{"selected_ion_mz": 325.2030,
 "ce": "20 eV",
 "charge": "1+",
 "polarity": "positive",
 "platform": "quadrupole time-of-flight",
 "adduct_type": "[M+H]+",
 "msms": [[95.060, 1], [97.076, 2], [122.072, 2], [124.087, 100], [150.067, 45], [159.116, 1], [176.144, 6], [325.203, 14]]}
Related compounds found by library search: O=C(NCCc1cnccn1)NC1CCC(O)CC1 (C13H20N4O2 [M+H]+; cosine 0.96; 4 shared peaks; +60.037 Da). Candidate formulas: C16H25FN4O2 (-1.3 ppm), C19H24N4O (+2.2 ppm), C19H32S2 (+3.6 ppm), C18H28O5 (+6.3 ppm); 24 CHNOPSFCl formulas within 10 ppm. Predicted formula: C19H24N4O. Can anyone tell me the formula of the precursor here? C19H25N4O+. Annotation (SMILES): Cc1nccc(CNC(=O)NC2CCC(c3ccccc3)CC2)n1.
